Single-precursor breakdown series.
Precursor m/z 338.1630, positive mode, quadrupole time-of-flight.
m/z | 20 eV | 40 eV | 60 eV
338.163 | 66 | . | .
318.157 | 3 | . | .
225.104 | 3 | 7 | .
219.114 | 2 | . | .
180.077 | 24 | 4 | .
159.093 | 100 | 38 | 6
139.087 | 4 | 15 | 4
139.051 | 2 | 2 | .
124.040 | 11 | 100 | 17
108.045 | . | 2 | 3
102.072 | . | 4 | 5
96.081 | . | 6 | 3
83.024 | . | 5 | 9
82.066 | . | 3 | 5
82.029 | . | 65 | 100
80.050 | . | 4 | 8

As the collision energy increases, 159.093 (C7H12FN2O+) gives way to 82.029 (C4H4NO+) as the dominant ion.
- Adduct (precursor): [M+H]+
- Write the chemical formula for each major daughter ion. 180.077 C8H10N3O2+; 159.093 C7H12FN2O+; 139.087 C7H11N2O+; 124.040 C6H6NO2+; 82.029 C4H4NO+
- Based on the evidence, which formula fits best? C15H20FN5O3
- Assigned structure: Cc1nnc(N2CC(F)CC2CN(C)C(=O)c2c(C)noc2C)o1
